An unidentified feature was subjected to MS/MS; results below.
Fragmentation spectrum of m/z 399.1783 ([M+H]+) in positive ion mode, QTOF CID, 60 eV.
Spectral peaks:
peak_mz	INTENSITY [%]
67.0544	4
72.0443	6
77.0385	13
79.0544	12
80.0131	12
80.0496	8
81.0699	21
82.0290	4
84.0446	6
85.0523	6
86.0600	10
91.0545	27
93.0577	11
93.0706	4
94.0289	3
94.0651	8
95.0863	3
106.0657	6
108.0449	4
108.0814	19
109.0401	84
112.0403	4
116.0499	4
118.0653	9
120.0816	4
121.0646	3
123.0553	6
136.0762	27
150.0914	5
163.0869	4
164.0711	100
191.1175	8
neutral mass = 398.1703
precursor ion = C19H23N6O4+
fragments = 164.0711 C9H10NO2+, 136.0762 C8H10NO+, 109.0401 C5H5N2O+, 108.0814 C7H10N+, 80.0131 C4H2NO+
formula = C19H22N6O4
rdbe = 12
groups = amide, morpholine, pyrazole
smiles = Cn1cc(-c2nc(C3COCCN3C(=O)c3noc4c3CCCCC4)no2)cn1
